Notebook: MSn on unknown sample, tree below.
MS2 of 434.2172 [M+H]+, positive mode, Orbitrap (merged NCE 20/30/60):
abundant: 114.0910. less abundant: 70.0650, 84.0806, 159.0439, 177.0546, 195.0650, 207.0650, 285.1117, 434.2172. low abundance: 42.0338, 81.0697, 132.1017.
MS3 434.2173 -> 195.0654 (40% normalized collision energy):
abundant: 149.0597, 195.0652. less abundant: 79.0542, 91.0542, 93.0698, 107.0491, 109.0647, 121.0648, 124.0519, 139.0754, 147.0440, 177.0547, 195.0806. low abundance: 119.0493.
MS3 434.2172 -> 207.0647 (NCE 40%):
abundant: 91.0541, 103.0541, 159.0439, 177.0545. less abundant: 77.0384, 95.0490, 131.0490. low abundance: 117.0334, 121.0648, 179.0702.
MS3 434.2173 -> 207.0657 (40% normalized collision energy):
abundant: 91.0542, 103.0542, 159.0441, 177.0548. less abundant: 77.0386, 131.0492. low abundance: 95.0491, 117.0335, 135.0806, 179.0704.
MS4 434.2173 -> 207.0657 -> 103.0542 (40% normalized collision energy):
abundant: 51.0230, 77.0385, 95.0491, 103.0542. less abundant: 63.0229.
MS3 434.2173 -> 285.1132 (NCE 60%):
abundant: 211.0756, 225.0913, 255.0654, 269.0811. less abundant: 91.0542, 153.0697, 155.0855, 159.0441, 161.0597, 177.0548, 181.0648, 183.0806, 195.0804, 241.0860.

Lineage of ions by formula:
C23H32NO7+ -(C13H21NO3)-> C10H11O4+
C23H32NO7+ -(C12H21NO3)-> C11H11O4+ -(C3H4O4)-> C8H7+
C23H32NO7+ -(C6H15NO3)-> C17H17O4+
FORMULA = C23H31NO7
CLASS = Organoheterocyclic compounds > Isocoumarans > Isobenzofuranones
NAME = mycophenolate mofetil
SMILES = COc1c(C)c2c(c(O)c1CC=C(C)CCC(=O)OCCN1CCOCC1)C(=O)OC2
